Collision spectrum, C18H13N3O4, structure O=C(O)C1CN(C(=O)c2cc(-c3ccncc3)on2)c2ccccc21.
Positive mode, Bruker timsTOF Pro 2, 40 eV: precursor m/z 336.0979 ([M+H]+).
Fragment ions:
BEGIN PEAKS
• 147.0559 → 100.0 C8H7N2O+
• 118.0656 → 51.8 C8H8N+
• 134.0603 → 16.4 C8H8NO+
• 116.0498 → 12.3 C8H6N+
• 119.0606 → 11.7 C7H7N2+
• 79.0425 → 8.0 C5H5N+
• 162.0554 → 5.6 C9H8NO2+
• 91.0542 → 5.5 C7H7+
• 124.0397 → 5.4
• 148.0397 → 5.3 C8H6NO2+
• 173.0349 → 5.1 C9H5N2O2+
• 144.0449 → 4.5 C9H6NO+
• 120.0448 → 3.5 C7H6NO+
• 106.0655 → 3.1 C7H8N+
• 80.0503 → 3.1 C5H6N+
• 128.0498 → 2.5 C9H6N+
END PEAKS
CCS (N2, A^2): 189.9
